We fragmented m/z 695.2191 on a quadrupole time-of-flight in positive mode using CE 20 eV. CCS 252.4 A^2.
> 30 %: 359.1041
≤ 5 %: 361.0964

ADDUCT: [2M+Na]+
NEUTRAL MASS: 336.1144
FORMULA: C16H20N2O4S
RDBE: 8
